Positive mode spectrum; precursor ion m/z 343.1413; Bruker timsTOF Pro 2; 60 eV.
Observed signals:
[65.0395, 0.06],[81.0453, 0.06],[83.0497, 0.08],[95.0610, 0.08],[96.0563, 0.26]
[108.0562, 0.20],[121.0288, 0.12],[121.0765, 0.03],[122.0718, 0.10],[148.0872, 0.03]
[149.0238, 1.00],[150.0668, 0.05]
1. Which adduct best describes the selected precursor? [M+H]+
2. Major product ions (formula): 149.0238 C8H5O3+, 122.0718 C6H8N3+, 121.0288 C7H5O2+, 108.0562 C5H6N3+, 96.0563 C4H6N3+
3. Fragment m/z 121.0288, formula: C7H5O2+
4. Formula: C17H18N4O4
5. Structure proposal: c1ccc2c(c1C(=O)NC1CCOCC1Nc1ccncn1)OCO2
